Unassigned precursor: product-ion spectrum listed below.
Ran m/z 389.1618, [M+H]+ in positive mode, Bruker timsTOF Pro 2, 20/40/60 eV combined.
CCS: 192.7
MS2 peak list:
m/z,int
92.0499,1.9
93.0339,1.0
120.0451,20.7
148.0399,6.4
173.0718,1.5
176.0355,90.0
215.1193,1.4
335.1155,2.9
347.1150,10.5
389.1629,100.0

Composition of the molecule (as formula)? C22H20N4O3. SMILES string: c1(CC2CC2)cc(NC(=O)c2cccc3c2oc(=O)n3C)n(-c2ccccc2)n1.
